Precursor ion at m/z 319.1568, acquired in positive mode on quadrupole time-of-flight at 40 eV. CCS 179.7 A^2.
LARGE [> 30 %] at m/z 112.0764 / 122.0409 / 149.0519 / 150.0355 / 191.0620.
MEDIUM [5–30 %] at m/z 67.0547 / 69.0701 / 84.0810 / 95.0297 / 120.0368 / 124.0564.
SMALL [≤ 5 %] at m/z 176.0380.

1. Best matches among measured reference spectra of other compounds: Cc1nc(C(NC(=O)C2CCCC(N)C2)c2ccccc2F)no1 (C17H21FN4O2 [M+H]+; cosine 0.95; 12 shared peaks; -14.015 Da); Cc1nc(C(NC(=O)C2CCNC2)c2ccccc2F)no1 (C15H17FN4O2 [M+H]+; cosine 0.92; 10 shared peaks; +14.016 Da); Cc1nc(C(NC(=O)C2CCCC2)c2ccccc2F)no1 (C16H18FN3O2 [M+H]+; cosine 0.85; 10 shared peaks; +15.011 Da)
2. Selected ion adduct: [M+H]+
3. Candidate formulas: C16H19FN4O2 (+1.0 ppm), C9H19FN10S (-1.2 ppm), C12H25ClF2N2O3 (-8.3 ppm); 38 CHNOPSFCl formulas within 10 ppm
4. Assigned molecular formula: C16H19FN4O2
5. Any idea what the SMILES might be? Cc1nc(C(NC(=O)C2CCC(N)C2)c2ccccc2F)no1
